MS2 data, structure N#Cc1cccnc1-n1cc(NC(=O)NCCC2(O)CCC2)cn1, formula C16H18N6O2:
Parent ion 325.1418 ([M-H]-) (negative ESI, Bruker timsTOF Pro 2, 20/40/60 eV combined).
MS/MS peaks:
157.052  1.000
184.063  0.833
156.044  0.382
140.072  0.143
210.042  0.128
325.141  0.038
112.041  0.024
CCS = 183.4
